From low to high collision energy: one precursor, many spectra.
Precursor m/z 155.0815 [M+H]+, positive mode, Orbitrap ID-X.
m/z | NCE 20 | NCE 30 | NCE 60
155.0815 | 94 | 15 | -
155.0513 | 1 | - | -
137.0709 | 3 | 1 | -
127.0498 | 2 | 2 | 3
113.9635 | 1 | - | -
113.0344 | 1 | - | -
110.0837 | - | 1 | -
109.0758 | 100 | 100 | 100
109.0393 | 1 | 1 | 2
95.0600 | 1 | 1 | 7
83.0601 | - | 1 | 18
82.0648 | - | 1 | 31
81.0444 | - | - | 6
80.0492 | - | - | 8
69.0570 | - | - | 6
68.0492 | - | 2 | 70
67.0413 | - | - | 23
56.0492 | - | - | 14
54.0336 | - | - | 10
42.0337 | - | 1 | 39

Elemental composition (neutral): C7H10N2O2. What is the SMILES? CC(C(=O)O)c1cnn(C)c1.
